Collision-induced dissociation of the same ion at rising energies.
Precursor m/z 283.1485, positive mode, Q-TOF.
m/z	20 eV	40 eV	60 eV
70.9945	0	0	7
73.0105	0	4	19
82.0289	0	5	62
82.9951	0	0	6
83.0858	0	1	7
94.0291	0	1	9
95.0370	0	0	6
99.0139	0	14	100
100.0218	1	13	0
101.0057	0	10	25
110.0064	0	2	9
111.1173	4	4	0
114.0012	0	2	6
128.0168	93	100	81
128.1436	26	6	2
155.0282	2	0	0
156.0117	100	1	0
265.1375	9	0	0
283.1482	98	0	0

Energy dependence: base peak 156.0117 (C6H6NO2S+) at low CE -> 99.0139 (C4H5NS+) at high CE.
Adduct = [M+H]+
Formula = C14H22N2O2S
Smiles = O=C(CSCc1ccon1)NCCC1CCCCC1
